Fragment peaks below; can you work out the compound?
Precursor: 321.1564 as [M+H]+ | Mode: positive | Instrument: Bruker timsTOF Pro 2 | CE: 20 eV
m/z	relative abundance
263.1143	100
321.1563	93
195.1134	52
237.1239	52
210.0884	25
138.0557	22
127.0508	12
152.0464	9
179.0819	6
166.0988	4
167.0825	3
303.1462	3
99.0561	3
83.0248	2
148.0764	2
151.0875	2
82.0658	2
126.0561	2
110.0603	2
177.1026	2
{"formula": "C15H20N4O4", "smiles": "c1(C)noc(C2CN(C(=O)c3cc(CCC)on3)CC(C)O2)n1"}
